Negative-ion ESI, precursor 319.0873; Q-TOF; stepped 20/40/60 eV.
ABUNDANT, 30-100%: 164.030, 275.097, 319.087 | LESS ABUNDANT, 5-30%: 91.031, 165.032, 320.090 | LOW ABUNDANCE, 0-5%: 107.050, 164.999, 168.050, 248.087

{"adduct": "[M-H]-", "formula": "C14H16N4O3S", "neutral_losses": "CO2 (carbon dioxide) to 275.097", "smiles": "Cn1cc(-c2nc(C(=O)N3CCCC(C(=O)O)C3)cs2)cn1"}
